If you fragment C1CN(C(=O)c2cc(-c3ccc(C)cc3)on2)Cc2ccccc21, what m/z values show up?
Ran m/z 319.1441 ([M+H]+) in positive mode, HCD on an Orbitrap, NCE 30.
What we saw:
[160.076, 100]
[117.070, 15]
[119.049, 9]
[319.144, 6]
[142.065, 6]
[105.070, 3]
[132.081, 2]
